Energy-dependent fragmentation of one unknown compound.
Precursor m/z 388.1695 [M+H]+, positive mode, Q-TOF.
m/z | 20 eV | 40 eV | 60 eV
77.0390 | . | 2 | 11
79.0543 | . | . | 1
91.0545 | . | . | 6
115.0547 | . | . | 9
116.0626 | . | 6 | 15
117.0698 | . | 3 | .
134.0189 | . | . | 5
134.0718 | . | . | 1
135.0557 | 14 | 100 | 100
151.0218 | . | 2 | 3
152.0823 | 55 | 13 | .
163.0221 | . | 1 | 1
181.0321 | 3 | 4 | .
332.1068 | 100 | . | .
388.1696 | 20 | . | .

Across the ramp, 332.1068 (C16H18N3O3S+) is the base peak at the low end and 135.0557 (C7H7N2O+) at the high end.
{"fragments": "332.1068 C16H18N3O3S+; 152.0823 C7H10N3O+; 135.0557 C7H7N2O+; 116.0626 C9H8+; 77.0390 C6H5+", "formula": "C20H25N3O3S", "name": "1-tert-butyl-5-cyclopropyl-N-(1,1-dioxo-3,4-dihydro-2H-1lambda6-benzothiopyran-4-yl)-1H-pyrazole-3-carboxamide", "smiles": "CC(C)(C)n1nc(C(=O)NC2CCS(=O)(=O)c3ccccc32)cc1C1CC1"}
